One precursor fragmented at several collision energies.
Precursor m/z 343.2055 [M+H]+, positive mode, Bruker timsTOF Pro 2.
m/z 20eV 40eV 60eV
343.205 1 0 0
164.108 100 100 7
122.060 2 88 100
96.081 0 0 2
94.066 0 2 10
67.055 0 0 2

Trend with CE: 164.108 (C10H14NO+) dominant early, 122.060 (C7H8NO+) dominant late.
Question: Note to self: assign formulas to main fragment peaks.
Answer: 164.108 C10H14NO+, 122.060 C7H8NO+, 94.066 C6H8N+
Question: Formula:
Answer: C17H30N2O3S
Question: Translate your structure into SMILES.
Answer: CCC(CC)(CNC(=O)c1cc(C)n(C(C)C)c1C)S(C)(=O)=O
